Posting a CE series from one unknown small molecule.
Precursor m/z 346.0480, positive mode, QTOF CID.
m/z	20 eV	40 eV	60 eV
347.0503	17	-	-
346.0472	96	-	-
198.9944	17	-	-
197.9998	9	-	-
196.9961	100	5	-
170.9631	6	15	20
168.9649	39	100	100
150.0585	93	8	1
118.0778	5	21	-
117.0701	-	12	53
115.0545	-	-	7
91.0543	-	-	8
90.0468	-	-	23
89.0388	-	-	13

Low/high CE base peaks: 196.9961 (C9H10Br+) / 168.9649 (C7H6Br+).
- Note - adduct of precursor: [M+H]+
- Note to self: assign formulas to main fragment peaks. 196.9961 C9H10Br+, 168.9649 C7H6Br+, 150.0585 C5H12NO2S+, 118.0778 C9H10+, 117.0701 C9H9+, 90.0468 C7H6+, 89.0388 C7H5+
- Which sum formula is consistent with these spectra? C14H20BrNO2S
- Putative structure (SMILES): CC(Cc1ccc(Br)cc1)NCC1CCCS1(=O)=O
